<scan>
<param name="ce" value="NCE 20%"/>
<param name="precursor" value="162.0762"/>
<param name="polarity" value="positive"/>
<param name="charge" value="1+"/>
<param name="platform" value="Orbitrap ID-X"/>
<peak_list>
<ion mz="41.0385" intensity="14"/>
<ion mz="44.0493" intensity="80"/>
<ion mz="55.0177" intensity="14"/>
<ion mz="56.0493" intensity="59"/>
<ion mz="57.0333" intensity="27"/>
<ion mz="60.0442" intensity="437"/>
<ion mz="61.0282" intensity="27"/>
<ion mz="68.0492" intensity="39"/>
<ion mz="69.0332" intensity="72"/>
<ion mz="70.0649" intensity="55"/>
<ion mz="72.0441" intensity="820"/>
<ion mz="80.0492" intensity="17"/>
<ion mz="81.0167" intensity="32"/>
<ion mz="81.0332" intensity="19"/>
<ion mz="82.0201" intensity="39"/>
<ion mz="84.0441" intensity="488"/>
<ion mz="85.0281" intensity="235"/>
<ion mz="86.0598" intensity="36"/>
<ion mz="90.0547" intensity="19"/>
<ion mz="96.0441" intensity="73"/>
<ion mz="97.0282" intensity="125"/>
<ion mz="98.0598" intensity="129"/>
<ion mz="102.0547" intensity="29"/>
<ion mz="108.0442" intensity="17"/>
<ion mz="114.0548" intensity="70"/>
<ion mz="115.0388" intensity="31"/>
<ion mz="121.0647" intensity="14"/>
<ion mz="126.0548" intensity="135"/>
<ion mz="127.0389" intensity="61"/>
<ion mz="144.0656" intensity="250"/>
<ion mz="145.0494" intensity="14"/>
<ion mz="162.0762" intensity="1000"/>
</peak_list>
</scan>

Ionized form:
[M+H-H2O]+
Monoisotopic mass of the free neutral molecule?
179.0794
Formula, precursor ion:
C6H12NO4+
Fragment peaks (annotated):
84.0441 C4H6NO+, 72.0441 C3H6NO+, 60.0442 C2H6NO+
Determine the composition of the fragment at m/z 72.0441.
C3H6NO+
Which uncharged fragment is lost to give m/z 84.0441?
C2H6O3
Molecular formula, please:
C6H13NO5
Sum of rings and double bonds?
1
Is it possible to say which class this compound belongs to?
Carbohydrates and carbohydrate conjugates
npclassifier:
Carbohydrates > Aminosugars and aminoglycosides > Aminosugars
Annotated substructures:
aldehyde; alcohol; primary amine
Give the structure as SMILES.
C(N)(C=O)C(O)C(O)C(O)CO
Occurrence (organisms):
Escherichia coli
